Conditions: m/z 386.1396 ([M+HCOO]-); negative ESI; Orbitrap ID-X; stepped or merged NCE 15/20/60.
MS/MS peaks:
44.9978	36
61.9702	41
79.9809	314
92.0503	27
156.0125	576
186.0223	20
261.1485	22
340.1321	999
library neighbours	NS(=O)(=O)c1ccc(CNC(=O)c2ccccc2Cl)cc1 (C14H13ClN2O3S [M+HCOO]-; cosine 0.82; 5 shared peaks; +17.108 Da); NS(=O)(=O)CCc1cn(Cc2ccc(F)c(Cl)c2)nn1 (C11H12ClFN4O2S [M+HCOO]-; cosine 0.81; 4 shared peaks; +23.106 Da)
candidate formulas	C15H23N3O4S (+1.4 ppm), C16H19N7S (-2.5 ppm), C18H19F4NO (+3.3 ppm), C11H22F2N5O3P (-4.2 ppm); 29 CHNOPSFCl formulas within 5 ppm
formula	C15H23N3O4S
groups	amide; methoxy; tertiary amine; sulfonamide; benzene ring; pyrrolidine
smiles	N(CC1CCCN1CC)C(=O)c1cc(S(N)(=O)=O)ccc1OC
name	Levosulpiride
